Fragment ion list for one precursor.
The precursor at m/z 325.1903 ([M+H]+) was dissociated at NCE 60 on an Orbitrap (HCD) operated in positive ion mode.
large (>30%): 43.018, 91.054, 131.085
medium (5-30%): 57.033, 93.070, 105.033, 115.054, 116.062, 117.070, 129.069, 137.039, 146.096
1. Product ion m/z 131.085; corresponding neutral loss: C10H14N2O2
2. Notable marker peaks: 91.054 = benzyl/tropylium
3. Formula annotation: C20H24N2O2
4. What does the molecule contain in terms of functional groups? alcohol, urea, benzene ring, pyrrolidine
5. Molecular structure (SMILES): CC(O)c1ccc(CNC(=O)N2CCC(c3ccccc3)C2)cc1
